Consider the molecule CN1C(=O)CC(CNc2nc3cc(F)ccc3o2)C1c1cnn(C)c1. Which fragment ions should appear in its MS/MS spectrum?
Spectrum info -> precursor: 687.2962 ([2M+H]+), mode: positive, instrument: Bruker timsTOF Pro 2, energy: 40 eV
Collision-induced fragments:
mz,intensity
110.0606,9
149.0711,6
180.1143,35
192.1142,61
313.1099,18
344.1522,100
